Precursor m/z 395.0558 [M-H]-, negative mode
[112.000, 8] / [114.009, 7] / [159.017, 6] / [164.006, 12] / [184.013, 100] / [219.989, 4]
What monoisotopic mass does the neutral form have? 396.0635
Provide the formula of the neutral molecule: C14H16ClF3N4O2S
Assign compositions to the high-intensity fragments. 219.989 C7H2ClF3N3-; 184.013 C7HF3N3-
Which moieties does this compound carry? sulfonamide, pyridine, trifluoromethyl, aryl chloride
Name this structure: N-{[8-chloro-6-(trifluoromethyl)-[1,2,4]triazolo[4,3-a]pyridin-3-yl]methyl}-2-cyclobutylethane-1-sulfonamide
Annotated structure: O=S(=O)(CCC1CCC1)NCc1nnc2c(Cl)cc(C(F)(F)F)cn12
Which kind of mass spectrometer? Bruker timsTOF Pro 2
Energy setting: 40 eV
CCS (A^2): 184.8
